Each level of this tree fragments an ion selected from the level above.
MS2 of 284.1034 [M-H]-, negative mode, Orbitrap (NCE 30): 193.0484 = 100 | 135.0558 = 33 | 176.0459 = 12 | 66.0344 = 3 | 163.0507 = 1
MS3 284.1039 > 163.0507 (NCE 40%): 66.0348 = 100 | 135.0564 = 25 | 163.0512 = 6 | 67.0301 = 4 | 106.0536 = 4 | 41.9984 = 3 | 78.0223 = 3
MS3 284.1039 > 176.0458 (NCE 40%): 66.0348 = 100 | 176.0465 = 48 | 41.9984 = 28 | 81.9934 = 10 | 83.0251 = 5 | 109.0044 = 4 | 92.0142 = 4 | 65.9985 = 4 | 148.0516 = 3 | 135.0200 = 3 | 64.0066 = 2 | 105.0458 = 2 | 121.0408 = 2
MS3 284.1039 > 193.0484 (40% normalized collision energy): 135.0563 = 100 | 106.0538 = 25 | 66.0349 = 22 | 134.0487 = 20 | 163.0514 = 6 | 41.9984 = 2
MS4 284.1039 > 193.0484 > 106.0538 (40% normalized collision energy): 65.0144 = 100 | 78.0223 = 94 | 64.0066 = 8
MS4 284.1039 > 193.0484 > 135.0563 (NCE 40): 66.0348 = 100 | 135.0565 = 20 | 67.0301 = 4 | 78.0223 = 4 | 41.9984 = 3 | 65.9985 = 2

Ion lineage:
C15H14N3O3- -(C7H7NO)-> C8H7N2O2-
C15H14N3O3- -(C7H8O)-> C8H6N3O2-
C15H14N3O3- -(C7H7)-> C8H7N3O3- -(C2HNO3)-> C6H6N2-
C15H14N3O3- -(C7H7)-> C8H7N3O3- -(CNO2)-> C7H7N2O-
Question: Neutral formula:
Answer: C15H15N3O3
Question: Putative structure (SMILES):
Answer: O=c1[nH]c(C2CC2)ncc1C(=O)NOCc1ccccc1
